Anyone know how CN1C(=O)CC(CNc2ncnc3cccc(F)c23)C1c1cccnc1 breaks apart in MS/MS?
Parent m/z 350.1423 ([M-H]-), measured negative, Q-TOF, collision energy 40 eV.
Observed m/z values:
129.046:6 135.036:15 144.055:3 149.051:4 156.056:8 162.047:100 173.071:2 176.064:3 184.049:2 210.067:3 350.143:8
